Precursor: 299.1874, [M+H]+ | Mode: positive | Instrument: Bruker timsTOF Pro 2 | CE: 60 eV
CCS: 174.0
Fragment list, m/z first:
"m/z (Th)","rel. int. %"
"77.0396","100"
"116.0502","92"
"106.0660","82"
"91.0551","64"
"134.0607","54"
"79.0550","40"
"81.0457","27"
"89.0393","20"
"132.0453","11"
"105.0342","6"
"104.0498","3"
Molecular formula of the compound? C17H22N4O. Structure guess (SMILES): CNc1ccccc1C(=O)NCc1ccn(C2CCCC2)n1.
